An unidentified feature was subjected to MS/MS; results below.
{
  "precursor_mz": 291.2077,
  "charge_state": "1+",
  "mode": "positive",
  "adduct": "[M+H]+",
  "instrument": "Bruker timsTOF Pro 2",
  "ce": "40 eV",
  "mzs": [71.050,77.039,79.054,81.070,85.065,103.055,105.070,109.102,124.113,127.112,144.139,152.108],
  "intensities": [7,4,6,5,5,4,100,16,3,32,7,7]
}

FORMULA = C17H26N2O2
SMILES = Cc1ccccc1CNC(=O)NCCCC1CCCCO1
